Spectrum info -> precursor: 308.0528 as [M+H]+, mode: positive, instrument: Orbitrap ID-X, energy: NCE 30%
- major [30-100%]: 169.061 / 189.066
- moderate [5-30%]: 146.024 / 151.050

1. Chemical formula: C13H13N3O2S2
2. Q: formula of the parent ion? C13H14N3O2S2+
